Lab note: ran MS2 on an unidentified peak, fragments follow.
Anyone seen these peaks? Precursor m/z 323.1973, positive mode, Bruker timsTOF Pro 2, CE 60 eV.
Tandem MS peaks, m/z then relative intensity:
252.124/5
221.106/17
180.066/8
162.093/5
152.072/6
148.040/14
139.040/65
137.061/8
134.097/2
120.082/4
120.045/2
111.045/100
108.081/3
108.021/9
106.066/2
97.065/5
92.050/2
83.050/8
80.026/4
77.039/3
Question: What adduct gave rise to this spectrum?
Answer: [M+H]+
Question: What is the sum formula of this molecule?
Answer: C17H26N2O4
Question: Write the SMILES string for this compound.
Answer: COCc1ccc(C(=O)N2CC(OC)CC2CN2CCCC2)o1
